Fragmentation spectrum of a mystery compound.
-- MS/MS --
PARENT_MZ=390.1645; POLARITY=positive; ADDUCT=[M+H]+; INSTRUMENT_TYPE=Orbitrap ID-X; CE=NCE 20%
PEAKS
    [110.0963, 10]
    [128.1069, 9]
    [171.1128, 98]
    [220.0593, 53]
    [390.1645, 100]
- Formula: C20H24FN3O2S
- Identity: Ibiglustat
- SMILES: CC(C)(NC(=O)OC1CN2CCC1CC2)c1csc(-c2ccc(F)cc2)n1
